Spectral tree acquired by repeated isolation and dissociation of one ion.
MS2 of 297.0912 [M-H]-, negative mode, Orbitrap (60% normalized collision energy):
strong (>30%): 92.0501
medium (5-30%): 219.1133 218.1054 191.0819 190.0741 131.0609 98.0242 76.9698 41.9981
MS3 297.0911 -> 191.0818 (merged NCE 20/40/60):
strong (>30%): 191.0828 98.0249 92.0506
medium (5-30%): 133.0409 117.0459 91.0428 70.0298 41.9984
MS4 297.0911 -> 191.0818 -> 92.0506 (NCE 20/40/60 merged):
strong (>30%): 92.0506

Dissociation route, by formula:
C13H17N2O4S- -(C3H6O2S)-> C10H11N2O2- -(C4H5NO2)-> C6H6N-
What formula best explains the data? C13H18N2O4S. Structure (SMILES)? CS(=O)(=O)Nc1ccc(C(=O)NCC2(O)CCC2)cc1.
